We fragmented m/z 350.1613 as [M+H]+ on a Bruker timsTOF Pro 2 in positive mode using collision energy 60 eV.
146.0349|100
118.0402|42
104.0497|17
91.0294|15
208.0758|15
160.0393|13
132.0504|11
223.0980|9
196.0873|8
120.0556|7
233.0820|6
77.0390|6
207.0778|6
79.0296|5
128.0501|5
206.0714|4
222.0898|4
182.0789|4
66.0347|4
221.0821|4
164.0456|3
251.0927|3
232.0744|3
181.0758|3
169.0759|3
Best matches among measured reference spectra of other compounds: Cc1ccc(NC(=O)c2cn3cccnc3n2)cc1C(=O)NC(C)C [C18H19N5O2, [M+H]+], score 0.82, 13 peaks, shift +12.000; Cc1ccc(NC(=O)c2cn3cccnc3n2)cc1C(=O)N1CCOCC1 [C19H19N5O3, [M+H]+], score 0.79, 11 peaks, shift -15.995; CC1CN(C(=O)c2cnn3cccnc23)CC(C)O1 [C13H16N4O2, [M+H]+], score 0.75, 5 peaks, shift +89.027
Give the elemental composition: C19H19N5O2
How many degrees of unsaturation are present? 13
Q: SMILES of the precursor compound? Cc1ccc(C(=O)NCC2CC2)cc1NC(=O)c1cn2cccnc2n1
